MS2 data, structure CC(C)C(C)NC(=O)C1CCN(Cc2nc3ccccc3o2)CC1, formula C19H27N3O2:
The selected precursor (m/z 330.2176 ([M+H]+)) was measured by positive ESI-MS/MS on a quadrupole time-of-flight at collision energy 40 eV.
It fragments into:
pic 211.181 intensité 100 = C12H23N2O+
pic 126.092 intensité 30 = C7H12NO+
pic 96.081 intensité 29 = C6H10N+
pic 112.076 intensité 8 = C6H10NO+
pic 168.139 intensité 8 = C10H18NO+
pic 98.060 intensité 8 = C5H8NO+
pic 124.076 intensité 7 = C7H10NO+
pic 132.045 intensité 7 = C8H6NO+
pic 243.113 intensité 6 = C14H15N2O2+
pic 123.092 intensité 5 = C7H11N2+
pic 182.154 intensité 5 = C11H20NO+
pic 141.103 intensité 2 = C7H13N2O+
CCS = 186.1
